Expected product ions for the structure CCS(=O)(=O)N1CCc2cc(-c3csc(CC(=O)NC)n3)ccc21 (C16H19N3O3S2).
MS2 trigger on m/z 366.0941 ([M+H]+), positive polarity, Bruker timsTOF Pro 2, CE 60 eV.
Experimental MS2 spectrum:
[
213.049|100
187.045|97
173.030|82
241.043|41
215.042|38
186.038|34
147.027|32
172.022|20
246.082|19
130.066|16
146.019|13
272.086|11
]
Collision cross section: 190.8
